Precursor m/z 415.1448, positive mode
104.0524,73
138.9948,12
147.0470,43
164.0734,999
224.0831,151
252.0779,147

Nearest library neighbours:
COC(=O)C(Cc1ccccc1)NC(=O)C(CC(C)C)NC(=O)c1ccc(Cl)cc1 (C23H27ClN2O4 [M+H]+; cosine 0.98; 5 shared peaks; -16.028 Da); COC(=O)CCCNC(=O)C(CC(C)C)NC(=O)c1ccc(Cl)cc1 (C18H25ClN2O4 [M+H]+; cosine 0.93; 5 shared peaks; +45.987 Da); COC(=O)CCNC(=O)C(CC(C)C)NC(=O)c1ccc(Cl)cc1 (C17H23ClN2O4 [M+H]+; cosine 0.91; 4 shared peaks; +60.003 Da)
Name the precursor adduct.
[M+NH4]+
Proposed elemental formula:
C20H19N3O4S
Which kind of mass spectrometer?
Orbitrap ID-X
CE:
NCE 15
